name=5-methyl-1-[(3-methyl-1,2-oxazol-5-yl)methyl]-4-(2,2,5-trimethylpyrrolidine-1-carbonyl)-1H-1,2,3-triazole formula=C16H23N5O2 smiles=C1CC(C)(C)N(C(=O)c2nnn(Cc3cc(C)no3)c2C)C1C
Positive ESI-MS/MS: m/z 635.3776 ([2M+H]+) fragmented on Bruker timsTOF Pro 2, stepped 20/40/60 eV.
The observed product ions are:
m/z 318.1926 (I 100.0)(C16H24N5O2+) m/z 248.1152 (I 3.1)(C11H14N5O2+) m/z 222.0993 (I 11.9)(C9H12N5O2+) m/z 205.0733 (I 8.2)(C9H9N4O2+) m/z 177.0658 (I 2.9) m/z 97.1022 (I 7.5)(C7H13+)
Collision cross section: 237.9
